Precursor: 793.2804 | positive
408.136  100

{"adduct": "[2M+Na]+", "formula": "C20H23N3O3S", "rdbe": "11", "instrument": "Bruker timsTOF Pro 2", "collision_energy": "60 eV", "ccs": "278.5"}
